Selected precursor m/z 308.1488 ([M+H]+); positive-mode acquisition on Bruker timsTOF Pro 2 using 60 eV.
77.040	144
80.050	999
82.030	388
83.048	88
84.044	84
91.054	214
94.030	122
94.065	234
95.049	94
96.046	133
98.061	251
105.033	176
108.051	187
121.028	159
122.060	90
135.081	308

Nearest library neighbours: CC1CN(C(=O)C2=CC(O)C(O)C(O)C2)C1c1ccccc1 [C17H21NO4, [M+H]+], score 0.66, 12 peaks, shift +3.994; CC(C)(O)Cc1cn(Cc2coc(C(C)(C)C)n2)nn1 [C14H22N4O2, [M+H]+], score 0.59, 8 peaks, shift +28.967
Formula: C16H21NO5
Major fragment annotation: 135.081 C9H11O+; 98.061 C5H8NO+; 94.065 C6H8N+; 82.030 C4H4NO+; 80.050 C5H6N+
In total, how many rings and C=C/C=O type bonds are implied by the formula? 7
What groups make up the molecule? amide, alcohol, furan
Please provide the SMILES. CC1(C)CN(C(=O)C2=CC(O)C(O)C(O)C2)C1c1ccco1
